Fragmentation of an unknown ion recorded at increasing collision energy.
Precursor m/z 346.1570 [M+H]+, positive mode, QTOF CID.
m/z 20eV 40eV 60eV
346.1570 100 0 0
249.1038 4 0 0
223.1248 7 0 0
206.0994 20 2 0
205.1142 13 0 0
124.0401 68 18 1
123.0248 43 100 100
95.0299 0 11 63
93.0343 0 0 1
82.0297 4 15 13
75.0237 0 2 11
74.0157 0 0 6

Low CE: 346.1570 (C18H21FN3O3+) most intense. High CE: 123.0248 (C7H4FO+) most intense.
Question: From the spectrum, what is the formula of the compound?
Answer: C18H20FN3O3
Question: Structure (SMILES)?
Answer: O=C(NC1CCN(C(=O)c2ccccc2F)CC1)c1c(C)noc1C
Question: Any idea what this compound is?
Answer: N-[1-(2-fluorobenzoyl)piperidin-4-yl]-3,5-dimethyl-1,2-oxazole-4-carboxamide
